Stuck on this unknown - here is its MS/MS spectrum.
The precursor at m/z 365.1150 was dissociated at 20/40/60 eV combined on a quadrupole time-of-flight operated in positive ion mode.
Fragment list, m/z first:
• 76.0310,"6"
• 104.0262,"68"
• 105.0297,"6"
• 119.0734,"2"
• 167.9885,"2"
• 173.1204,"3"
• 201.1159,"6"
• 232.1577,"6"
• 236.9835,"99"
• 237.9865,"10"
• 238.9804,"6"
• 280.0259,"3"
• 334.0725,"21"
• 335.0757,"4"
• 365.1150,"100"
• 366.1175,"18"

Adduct [M+H]+ -> M = 365.1150 - 1.0073 = 364.1077 Da
Formula: C15H19F3N2O3S, +2.4 ppm, RDBE 6 (one of 127 candidates at 10 ppm).
Main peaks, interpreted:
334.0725 C14H15F3NO3S+, loss of methylamine (CH5N)
280.0259 C10H9F3NO3S+, loss of C5H11N
236.9835 C8H4F3O3S+, loss of C7H16N2
232.1577 C14H20N2O+, loss of CF3O2S
104.0262 C7H4O+, loss of C8H16F3N2O2S
76.0310 C6H4+, loss of C9H16F3N2O3S
Fragmentation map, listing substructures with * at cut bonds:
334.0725 *CC1CCCN(C(=O)c2ccc(S(=O)(=O)C(F)(F)F)cc2)C1
236.9835 *C(=O)c1ccc(S(=O)(=O)C(F)(F)F)cc1
232.1577 *c1ccc(C(=O)N2CCCC(CNC)C2)cc1
104.0262 *C(=O)c1ccc(*)cc1
Solution: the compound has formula C15H19F3N2O3S and SMILES CNCC1CCCN(C(=O)c2ccc(S(=O)(=O)C(F)(F)F)cc2)C1.
